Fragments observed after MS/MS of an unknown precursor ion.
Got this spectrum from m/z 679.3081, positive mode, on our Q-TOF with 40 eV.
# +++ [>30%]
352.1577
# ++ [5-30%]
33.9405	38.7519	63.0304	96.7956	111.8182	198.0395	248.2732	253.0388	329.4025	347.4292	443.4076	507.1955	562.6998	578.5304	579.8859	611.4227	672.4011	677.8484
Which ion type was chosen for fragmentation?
[2M+Na]+
What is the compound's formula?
C16H22F2N2O3
Q: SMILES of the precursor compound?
c1ccc(F)c(F)c1C(C)NC(=O)N1CCCC(OCCO)C1
